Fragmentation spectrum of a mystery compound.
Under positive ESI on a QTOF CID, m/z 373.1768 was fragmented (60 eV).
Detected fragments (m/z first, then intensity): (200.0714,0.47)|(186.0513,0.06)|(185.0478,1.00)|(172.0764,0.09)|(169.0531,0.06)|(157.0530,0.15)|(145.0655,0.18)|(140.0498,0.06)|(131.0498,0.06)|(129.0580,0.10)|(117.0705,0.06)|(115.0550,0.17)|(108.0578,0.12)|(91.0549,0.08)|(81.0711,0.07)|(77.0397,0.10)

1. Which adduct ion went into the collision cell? [M+H]+
2. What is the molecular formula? C20H24N2O5
3. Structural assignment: COc1cccc(Oc2ccc(C(=O)NC3(CCO)CCOCC3)nc2)c1
